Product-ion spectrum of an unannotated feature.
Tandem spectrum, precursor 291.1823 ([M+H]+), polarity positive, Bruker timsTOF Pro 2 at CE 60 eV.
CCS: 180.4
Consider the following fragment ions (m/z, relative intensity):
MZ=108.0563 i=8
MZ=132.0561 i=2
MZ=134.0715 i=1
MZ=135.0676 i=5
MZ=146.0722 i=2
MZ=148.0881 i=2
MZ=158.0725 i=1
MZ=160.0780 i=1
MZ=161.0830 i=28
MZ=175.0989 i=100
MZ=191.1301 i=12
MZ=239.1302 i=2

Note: [M+H]+ assumed; M = 291.1823 - 1.0073 = 290.1750 Da.
With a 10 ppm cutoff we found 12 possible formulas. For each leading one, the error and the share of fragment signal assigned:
C12H23FN4O3 -1.4 ppm, 97%
C15H22N4O2 +2.6 ppm, 98%
C13H27N2O3P -3.1 ppm, 99%
C14H27ClN2O2 -3.7 ppm, 99%
C8H19FN10O +7.9 ppm, 96%
Parsimony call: C15H22N4O2 (+2.6 ppm, RDBE 7) beats C13H27N2O3P, which covers the fragments equally but needs more heteroatom kinds.
What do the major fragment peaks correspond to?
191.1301 C10H15N4+, loss of C5H8O2
175.0989 C9H11N4+, loss of C6H12O2
161.0830 C8H9N4+, loss of C7H14O2
135.0676 C6H7N4+, loss of C9H16O2
The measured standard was (1R,2S)-4-({2-tert-butylpyrazolo[1,5-a]pyrazin-4-yl}amino)cyclopentane-1,2-diol (C15H22N4O2), SMILES CC(C)(C)c1cc2c(NC3CC(O)C(O)C3)nccn2n1.
